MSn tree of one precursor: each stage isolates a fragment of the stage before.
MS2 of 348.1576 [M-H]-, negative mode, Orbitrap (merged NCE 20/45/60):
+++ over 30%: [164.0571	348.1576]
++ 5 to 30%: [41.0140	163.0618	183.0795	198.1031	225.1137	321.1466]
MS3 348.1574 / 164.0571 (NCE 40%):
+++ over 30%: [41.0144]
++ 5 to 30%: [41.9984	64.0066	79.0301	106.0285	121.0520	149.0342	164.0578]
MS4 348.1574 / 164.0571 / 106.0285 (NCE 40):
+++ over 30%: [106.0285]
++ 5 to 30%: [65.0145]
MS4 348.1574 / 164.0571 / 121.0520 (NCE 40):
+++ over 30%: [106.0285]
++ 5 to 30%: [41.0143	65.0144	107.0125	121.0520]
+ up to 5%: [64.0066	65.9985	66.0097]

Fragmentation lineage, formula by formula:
C18H18N7O-, minus C12H12N2 gives C6H6N5O-, minus C2H4NO gives C4H2N4-
C18H18N7O-, minus C12H12N2 gives C6H6N5O-, minus CHNO gives C5H5N4-
Formula	C18H19N7O
Smiles	Cc1ccc(C)c(-n2ncc(Nc3nc4c(cnn4C)c(=O)[nH]3)c2C)c1
